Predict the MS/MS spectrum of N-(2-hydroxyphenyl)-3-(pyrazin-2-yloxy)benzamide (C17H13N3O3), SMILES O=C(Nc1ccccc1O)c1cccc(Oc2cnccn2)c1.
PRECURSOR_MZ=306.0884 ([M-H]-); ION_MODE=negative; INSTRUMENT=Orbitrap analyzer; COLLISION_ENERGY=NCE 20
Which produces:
108.0450:13 134.0243:13 288.0778:3 306.0883:100
